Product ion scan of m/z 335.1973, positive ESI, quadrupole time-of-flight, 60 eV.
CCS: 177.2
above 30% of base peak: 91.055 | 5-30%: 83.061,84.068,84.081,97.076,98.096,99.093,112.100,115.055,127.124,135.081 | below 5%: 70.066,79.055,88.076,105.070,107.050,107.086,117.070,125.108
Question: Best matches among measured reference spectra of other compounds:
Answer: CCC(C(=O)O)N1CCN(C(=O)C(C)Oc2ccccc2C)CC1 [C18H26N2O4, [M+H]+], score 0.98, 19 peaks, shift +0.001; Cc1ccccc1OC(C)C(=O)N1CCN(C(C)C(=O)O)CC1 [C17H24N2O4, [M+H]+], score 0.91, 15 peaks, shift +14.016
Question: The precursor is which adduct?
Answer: [M+NH4]+
Question: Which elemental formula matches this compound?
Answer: C18H23NO4
Question: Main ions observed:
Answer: 115.055 C9H7+, 107.086 C8H11+, 107.050 C7H7O+, 105.070 C8H9+, 98.096 C6H12N+, 91.055 C7H7+, 84.081 C5H10N+
Question: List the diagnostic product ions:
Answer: 91.055 = benzyl/tropylium; 70.066 = pyrrolinium (proline/pyrrolidine immonium)
Question: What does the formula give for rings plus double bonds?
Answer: 8
Question: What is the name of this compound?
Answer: (1R,2S,3R)-5-[2-(3-methylphenyl)pyrrolidine-1-carbonyl]cyclohex-4-ene-1,2,3-triol
Question: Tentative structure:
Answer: c1(C2CCCN2C(=O)C2=CC(O)C(O)C(O)C2)cccc(C)c1
